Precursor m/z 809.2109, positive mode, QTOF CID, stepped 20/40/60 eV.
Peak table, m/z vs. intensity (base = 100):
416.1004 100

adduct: [2M+Na]+
formula: C19H15F4N3O2
